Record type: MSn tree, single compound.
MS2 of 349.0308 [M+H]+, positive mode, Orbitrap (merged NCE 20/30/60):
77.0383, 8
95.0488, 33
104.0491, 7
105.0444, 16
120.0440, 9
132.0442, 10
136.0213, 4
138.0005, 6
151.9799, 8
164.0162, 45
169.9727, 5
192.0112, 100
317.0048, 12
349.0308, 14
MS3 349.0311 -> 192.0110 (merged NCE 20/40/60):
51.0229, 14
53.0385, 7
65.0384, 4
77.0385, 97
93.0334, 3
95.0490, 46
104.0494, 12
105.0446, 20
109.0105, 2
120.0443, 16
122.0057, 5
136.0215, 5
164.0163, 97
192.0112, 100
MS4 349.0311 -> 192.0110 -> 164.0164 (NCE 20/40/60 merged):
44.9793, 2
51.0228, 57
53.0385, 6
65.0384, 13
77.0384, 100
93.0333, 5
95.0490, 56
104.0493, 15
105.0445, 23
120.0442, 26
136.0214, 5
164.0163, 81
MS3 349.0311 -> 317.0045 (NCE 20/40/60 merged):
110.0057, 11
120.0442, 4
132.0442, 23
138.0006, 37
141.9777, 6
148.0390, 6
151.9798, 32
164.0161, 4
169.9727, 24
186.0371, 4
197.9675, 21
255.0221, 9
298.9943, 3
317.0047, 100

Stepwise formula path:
C15H13N2O4S2+ -(C6H7NO2S)-> C9H6NO2S+ -(CO)-> C8H6NOS+
C15H13N2O4S2+ -(CH4O)-> C14H9N2O3S2+
FORMULA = C15H12N2O4S2
SMILES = COC(=O)c1sccc1NC(=O)CSc1nc2ccccc2o1
